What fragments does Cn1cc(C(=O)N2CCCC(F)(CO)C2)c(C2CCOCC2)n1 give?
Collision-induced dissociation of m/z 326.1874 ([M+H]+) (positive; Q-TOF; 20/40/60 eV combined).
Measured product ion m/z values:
{"peak_list": [
  {"m_z": 77.0396, "height": 3, "label": "C3H6FO+"},
  {"m_z": 79.0549, "height": 3, "label": "C3H8FO+"},
  {"m_z": 95.0611, "height": 4},
  {"m_z": 106.0659, "height": 9, "label": "C4H9FNO+"},
  {"m_z": 121.0768, "height": 4},
  {"m_z": 123.0557, "height": 5, "label": "C6H7N2O+"},
  {"m_z": 131.0611, "height": 2},
  {"m_z": 132.0687, "height": 6, "label": "C8H8N2+"},
  {"m_z": 135.0561, "height": 2},
  {"m_z": 135.0927, "height": 3},
  {"m_z": 137.1081, "height": 5},
  {"m_z": 147.0923, "height": 31},
  {"m_z": 149.0719, "height": 9},
  {"m_z": 149.1081, "height": 2},
  {"m_z": 151.0877, "height": 2},
  {"m_z": 163.0873, "height": 6},
  {"m_z": 165.1032, "height": 13},
  {"m_z": 175.0872, "height": 10},
  {"m_z": 193.0981, "height": 100},
  {"m_z": 326.1877, "height": 31, "label": "C16H25FN3O3+"}
]}
CCS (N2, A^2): 172.8
